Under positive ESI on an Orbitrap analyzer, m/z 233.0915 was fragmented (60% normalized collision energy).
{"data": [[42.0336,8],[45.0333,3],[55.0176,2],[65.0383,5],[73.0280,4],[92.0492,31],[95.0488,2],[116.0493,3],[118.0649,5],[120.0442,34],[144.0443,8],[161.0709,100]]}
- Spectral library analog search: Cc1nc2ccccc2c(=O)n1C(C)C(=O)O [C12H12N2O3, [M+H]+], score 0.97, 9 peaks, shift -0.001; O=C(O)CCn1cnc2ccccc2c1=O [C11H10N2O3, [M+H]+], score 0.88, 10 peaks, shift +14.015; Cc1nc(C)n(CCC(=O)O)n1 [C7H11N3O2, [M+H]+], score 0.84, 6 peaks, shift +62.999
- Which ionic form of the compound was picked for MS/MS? [M+H]+
- What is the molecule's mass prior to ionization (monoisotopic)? 232.0848
- What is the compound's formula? C12H12N2O3
- Which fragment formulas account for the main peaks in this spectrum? 161.0709 C9H9N2O+, 144.0443 C9H6NO+, 73.0280 C3H5O2+, 45.0333 C2H5O+
- SMILES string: c1(C)nc2ccccc2c(=O)n1CCC(=O)O
- Identity: 3-(2-METHYL-4-OXO-4H-QUINAZOLIN-3-YL)-PROPIONIC ACID
